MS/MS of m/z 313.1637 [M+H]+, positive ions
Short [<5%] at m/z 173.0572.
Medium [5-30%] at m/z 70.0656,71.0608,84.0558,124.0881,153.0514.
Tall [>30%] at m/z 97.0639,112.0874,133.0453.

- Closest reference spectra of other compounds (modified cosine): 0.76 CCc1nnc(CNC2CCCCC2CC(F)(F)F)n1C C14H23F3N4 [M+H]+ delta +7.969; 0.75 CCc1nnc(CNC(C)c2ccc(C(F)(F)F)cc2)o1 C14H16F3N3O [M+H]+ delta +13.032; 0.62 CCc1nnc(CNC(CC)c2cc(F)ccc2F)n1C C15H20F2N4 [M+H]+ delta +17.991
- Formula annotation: C15H19F3N4
- Write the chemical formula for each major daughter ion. 153.0514 C9H7F2+; 133.0453 C9H6F+; 124.0881 C6H10N3+; 112.0874 C5H10N3+; 97.0639 C4H7N3+
- Unsaturation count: 7
- Substructure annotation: secondary amine; benzene ring; trifluoromethyl
- Annotated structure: CCc1nnc(CNC(C)c2ccccc2C(F)(F)F)n1C
- Instrument: Bruker timsTOF Pro 2
- Energy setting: 60 eV
- Collision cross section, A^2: 164.2
